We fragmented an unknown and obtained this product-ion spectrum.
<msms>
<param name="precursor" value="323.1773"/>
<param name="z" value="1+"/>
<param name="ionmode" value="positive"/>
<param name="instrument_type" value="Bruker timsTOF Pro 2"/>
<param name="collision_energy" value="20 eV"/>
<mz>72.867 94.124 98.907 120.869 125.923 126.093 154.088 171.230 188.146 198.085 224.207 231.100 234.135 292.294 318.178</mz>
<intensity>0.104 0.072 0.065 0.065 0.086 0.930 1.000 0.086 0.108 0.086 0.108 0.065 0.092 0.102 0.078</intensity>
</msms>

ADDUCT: [M+H]+
FORMULA: C17H23FN2O3
SMILES: CCC(C(=O)Nc1ccc(OC(C)C)cc1F)N1CCCC1=O
